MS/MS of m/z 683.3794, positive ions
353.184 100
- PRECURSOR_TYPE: [2M+Na]+
- What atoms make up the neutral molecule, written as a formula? C19H26N2O3
- MS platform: Bruker timsTOF Pro 2
- Collision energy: 60 eV
- CCS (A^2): 274.5
